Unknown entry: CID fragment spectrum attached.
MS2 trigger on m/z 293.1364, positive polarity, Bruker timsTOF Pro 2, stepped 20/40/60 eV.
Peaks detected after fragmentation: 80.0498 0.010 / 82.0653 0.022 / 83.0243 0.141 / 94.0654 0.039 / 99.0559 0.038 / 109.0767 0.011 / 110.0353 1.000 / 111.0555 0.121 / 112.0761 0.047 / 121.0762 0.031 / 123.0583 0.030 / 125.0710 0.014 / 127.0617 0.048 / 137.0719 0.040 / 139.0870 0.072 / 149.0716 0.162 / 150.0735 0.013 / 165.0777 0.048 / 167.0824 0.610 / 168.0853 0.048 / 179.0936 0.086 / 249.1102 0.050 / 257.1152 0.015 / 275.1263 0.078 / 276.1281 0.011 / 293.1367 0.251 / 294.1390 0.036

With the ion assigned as [M+H]+, the free molecule has mass 293.1364 - 1.0073 = 292.1291.
Tolerance 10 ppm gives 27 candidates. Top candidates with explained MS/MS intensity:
C9H17FN6O4 -1.4 ppm, 87%
C12H16N6O3 +2.5 ppm, 95%
C10H21N4O4P -3.1 ppm, 88%
On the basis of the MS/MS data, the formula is C12H16N6O3 (+2.5 ppm; 8 rings and double bonds).
Key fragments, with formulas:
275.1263 C12H15N6O2+, loss of water (H2O)
249.1102 C10H13N6O2+, loss of C2H4O
179.0936 C8H11N4O+, loss of C4H6N2O2
167.0824 C8H11N2O2+, loss of C4H6N4O
149.0716 C8H9N2O+, loss of C4H8N4O2
139.0870 C7H11N2O+, loss of C5H6N4O2
111.0555 C5H7N2O+, loss of C7H10N4O2
110.0353 C4H4N3O+, loss of C8H13N3O2
83.0243 C3H3N2O+, loss of C9H14N4O2
Solution: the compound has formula C12H16N6O3 and SMILES Cn1cc(OC2COCC2NC(=O)c2cnn(C)n2)cn1.
